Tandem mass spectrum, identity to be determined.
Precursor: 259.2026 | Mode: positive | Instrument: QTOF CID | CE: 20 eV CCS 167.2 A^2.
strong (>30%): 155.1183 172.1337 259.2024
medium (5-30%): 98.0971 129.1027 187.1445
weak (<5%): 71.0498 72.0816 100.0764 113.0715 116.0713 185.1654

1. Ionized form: [M+H]+
2. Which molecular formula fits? C13H26N2O3
3. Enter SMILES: COCC1CN(CC(=O)NC(C)C)CC(C)(C)O1
